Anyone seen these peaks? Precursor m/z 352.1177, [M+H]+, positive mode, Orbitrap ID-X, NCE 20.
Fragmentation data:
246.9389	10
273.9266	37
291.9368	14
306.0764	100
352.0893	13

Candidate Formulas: C12H18F5NO5 (-0.3 ppm), C20H17NO5 (-0.7 ppm), C8H17F4N7O2S (+1.0 ppm), C10H23FNO9P (+2.8 ppm), C12H25Cl2F2N3S (-2.9 ppm); 43 CHNOPSFCl formulas within 5 ppm
Formula: C20H17NO5
Fragments: 306.0764 C18H12NO4+
Class: 2-arylbenzofuran flavonoids
Groups: ester, methoxy, nitrile, benzene ring, furan
Smiles: c12ccc(OCC#N)cc1c(C(=O)OCC)c(-c1ccc(OC)cc1)o2
